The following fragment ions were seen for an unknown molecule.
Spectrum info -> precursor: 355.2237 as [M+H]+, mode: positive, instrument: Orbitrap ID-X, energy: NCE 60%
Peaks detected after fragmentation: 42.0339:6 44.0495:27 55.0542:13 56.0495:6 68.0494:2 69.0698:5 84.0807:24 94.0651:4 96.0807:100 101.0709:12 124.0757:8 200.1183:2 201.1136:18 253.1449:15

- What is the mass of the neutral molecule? 354.2168
- Precursor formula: C19H27N6O+
- Propose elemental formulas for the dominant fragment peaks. 253.1449 C15H17N4+, 201.1136 C11H13N4+, 96.0807 C6H10N+, 84.0807 C5H10N+, 44.0495 C2H6N+
- What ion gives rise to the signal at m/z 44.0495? C2H6N+
- Neutral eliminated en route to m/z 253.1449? C4H10N2O
- Peaks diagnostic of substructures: 84.0807 = tetrahydropyridinium (piperidine type)
- Which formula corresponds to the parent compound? C19H26N6O
- RDBE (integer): 10
- Groups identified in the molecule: amide; tertiary amine; aniline nitrogen; pyridine; piperidine; pyrimidine
- Structure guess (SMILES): CCc1cc(NC2CCN(CC(=O)NC)CC2)nc(-c2ccncc2)n1
